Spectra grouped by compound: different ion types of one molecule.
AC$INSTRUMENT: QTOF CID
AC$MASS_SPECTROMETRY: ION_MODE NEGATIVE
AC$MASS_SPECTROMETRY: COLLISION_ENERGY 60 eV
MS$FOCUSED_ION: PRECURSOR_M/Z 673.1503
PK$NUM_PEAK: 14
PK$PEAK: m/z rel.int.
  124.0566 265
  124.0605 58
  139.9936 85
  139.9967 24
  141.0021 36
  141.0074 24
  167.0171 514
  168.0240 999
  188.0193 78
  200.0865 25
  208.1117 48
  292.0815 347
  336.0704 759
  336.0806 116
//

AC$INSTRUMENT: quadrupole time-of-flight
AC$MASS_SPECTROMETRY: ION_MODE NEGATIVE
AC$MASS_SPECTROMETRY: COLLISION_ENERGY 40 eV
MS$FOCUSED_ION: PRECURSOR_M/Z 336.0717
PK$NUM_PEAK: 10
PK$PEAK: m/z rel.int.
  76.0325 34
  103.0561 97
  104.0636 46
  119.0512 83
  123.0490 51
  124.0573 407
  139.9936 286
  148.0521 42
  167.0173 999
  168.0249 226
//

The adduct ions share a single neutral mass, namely 337.0788 from 673.1503 as [2M-H]-, 337.0790 from 336.0717 as [M-H]-.
formula	C16H16FNO4S
fragments	from the [M-H]- precursor, 167.0173 C8H7O2S-; 148.0521 C9H8O2-; 139.9936 C6H4O2S-; 124.0573 C7H7FN-; 104.0636 C8H8-
smiles	Cc1ccc(F)c(NS(=O)(=O)c2ccc(CCC(=O)O)cc2)c1
